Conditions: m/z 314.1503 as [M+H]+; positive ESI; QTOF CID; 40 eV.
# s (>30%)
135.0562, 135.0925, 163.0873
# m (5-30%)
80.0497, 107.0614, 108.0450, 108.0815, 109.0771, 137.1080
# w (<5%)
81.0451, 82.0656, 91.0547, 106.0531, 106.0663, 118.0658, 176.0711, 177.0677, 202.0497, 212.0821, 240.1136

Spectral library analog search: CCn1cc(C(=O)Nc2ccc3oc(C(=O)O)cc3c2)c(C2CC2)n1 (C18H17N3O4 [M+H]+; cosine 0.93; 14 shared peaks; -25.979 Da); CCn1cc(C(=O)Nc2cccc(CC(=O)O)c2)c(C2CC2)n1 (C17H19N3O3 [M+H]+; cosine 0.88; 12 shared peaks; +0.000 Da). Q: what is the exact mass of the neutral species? 313.1426. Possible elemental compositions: C17H19N3O3 (+1.2 ppm), C15H24NO4P (-4.1 ppm), C11H20N7O2P (+4.5 ppm), C16H24ClNO3 (-4.6 ppm), C10H24FN5OS2 (+7.6 ppm); 35 CHNOPSFCl formulas within 10 ppm. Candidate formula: C17H19N3O3. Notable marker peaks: 91.0547 = benzyl/tropylium. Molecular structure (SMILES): CCn1cc(C(=O)Nc2ccc(CC(=O)O)cc2)c(C2CC2)n1.
